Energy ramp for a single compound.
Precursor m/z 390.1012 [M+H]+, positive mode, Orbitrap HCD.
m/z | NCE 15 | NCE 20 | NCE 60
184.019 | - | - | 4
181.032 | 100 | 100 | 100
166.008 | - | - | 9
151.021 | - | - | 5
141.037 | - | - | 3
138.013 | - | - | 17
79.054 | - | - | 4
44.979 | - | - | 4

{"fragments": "181.032 C9H9O2S+, 138.013 C7H6OS+", "formula": "C19H19NO6S", "class": "Benzene and substituted derivatives / Anilides", "smiles": "COC(=O)c1ccc(C(=O)OC)c(NC(=O)c2ccc(SC)cc2OC)c1"}
